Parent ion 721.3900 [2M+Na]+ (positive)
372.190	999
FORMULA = C18H27N3O4
FRAGMENTS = 372.190 C18H27N3NaO4+
INSTRUMENT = Bruker timsTOF Pro 2
COLLISION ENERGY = 40 eV
CCS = 256.9
